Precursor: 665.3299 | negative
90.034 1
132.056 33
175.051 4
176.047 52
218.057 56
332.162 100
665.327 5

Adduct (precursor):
[2M-H]-
Suggest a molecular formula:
C17H23N3O4
Enter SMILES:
CCCC(O)(CCC)CC(=O)Nc1cccc(-c2noc(=O)[nH]2)c1
Which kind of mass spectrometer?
Bruker timsTOF Pro 2
CE:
20/40/60 eV combined
CCS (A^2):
274.4
